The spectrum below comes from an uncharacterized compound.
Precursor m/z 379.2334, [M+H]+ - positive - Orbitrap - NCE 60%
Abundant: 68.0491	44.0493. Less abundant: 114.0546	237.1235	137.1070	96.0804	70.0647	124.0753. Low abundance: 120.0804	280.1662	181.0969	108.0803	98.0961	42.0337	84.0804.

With [M+H]+ as the ion type, we get M = 379.2334 - 1.0073 = 378.2261.
The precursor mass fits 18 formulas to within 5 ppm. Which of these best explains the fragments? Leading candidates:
C14H31ClN8O2 +0.7 ppm, 98%
C13H31N8O3P +1.2 ppm, 89%
C19H30N4O4 -1.5 ppm, 100%
C12H27FN10O3 +2.5 ppm, 89%
C12H30N10O2S -3.4 ppm, 100%
Coverage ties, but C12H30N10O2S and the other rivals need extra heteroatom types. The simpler C19H30N4O4 is right (-1.5 ppm; RDBE 7).
Here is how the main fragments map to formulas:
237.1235 C12H17N2O3+, loss of C7H14N2O
137.1070 C8H13N2+, loss of C11H18N2O4
114.0546 C5H8NO2+, loss of C14H23N3O2
96.0804 C6H10N+, loss of C13H21N3O4
70.0647 C4H8N+, loss of C15H23N3O4; pyrrolinium (proline/pyrrolidine immonium)
68.0491 C4H6N+, loss of C15H25N3O4
44.0493 C2H6N+, loss of C17H25N3O4
Identified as CCC(=O)N1CC2OC(=O)N(C3CCN(CC(=O)N(C)C4CC4)CC3)C2C1 (molecular formula C19H30N4O4).
